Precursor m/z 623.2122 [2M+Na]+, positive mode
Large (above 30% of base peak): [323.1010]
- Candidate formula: C16H16N2O4
- Fragment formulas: 323.1010 C16H16N2NaO4+
- Which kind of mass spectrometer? Bruker timsTOF Pro 2
- Energy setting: 20 eV
- Collision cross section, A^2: 271.4
